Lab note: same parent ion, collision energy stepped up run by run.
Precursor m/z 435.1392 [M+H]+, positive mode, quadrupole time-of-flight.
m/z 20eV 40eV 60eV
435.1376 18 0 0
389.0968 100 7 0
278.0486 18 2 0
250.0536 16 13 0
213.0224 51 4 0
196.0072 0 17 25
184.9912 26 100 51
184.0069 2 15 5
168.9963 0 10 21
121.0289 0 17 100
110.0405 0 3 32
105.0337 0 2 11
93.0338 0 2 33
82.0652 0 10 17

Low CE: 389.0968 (C19H18FN2O4S+) most intense. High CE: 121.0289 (C7H5O2+) most intense.
1. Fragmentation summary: 389.0968 C19H18FN2O4S+, 278.0486 C13H12NO4S+, 250.0536 C12H12NO3S+, 121.0289 C7H5O2+, 110.0405 C6H5FN+, 105.0337 C7H5O+, 93.0338 C6H5O+, 82.0652 C5H8N+
2. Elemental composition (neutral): C21H23FN2O5S
3. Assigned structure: CCOC(=O)c1ccccc1S(=O)(=O)N1CCC(C(=O)Nc2ccc(F)cc2)CC1
